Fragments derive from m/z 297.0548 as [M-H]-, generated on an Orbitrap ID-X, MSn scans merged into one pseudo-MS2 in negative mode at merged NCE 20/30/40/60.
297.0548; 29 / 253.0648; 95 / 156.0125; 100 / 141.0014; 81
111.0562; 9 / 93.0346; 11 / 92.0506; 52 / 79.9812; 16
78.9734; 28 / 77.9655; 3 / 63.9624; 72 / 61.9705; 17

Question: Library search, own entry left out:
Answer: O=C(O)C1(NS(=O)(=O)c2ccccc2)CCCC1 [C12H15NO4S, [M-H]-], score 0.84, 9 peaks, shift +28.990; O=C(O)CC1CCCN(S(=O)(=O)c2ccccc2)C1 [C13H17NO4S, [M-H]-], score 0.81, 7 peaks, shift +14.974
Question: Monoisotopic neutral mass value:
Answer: 298.0623
Question: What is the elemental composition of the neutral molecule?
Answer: C12H14N2O5S
Question: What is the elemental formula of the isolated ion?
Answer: C12H13N2O5S-
Question: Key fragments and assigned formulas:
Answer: 253.0648 C11H13N2O3S-; 156.0125 C6H6NO2S-; 141.0014 C6H5O2S-; 78.9734 HNO2S-; 63.9624 O2S-
Question: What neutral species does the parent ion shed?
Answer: CO2 (carbon dioxide) to 253.0648
Question: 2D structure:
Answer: O=C(CNS(=O)(=O)c1ccc(C(=O)O)cc1)NC1CC1
